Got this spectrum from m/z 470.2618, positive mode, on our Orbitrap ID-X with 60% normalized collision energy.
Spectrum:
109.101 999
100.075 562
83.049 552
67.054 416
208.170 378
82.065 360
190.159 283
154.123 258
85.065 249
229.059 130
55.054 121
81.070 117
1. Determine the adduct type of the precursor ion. [M+H]+
2. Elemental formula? C24H34F3N3O3
3. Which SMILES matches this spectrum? C1OCCC(NC2CCC(C(=O)N3CCc4ncc(C(F)(F)F)cc4C3)(C(C)C)C2)C1OC
